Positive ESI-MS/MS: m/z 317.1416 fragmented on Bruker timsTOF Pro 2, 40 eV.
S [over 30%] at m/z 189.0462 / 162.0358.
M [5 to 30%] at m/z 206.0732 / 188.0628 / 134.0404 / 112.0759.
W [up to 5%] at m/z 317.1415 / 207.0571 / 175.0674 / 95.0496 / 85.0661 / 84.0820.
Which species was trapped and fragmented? [M+H]+. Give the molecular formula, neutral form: C16H17FN4O2. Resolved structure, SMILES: CC1NC(=O)CCC1NC(=O)c1cc(F)ccc1-n1ccnc1. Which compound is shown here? 5-fluoro-2-(1H-imidazol-1-yl)-N-(2-methyl-6-oxopiperidin-3-yl)benzamide.
